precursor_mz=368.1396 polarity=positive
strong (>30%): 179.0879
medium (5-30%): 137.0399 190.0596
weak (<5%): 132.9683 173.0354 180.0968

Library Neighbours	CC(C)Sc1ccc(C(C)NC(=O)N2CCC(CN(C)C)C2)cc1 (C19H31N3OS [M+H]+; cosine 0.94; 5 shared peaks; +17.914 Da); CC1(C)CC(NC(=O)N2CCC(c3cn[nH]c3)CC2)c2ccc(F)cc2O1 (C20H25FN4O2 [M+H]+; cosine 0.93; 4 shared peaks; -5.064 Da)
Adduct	[M+H]+
Neutral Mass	367.1332
Formula	C20H18FN3O3
Fragments	190.0596 C9H8N3O2+, 179.0879 C11H12FO+, 137.0399 C8H6FO+
Smiles	CC1(C)CC(NC(=O)c2n[nH]c(=O)c3ccccc23)c2cc(F)ccc2O1
Name	N-(6-fluoro-2,2-dimethyl-3,4-dihydro-2H-1-benzopyran-4-yl)-4-oxo-3,4-dihydrophthalazine-1-carboxamide
Instrument	Bruker timsTOF Pro 2
Collision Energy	20 eV
Ccs	196.7
